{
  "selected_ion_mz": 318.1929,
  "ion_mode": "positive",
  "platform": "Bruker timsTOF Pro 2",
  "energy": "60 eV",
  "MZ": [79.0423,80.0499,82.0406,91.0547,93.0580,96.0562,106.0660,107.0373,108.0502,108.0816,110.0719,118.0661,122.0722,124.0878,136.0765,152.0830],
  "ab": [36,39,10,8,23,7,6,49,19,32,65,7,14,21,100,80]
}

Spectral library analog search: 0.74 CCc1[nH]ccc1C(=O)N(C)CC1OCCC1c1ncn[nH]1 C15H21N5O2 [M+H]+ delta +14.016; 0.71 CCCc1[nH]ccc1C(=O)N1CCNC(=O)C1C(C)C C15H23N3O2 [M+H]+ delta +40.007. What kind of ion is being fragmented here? [M+H]+. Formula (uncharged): C16H23N5O2. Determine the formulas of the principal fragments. 152.0830 C7H10N3O+; 136.0765 C8H10NO+; 110.0719 C5H8N3+. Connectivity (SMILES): n1cnc(C2CCOC2CN(C)C(=O)c2cc[nH]c2CCC)[nH]1.
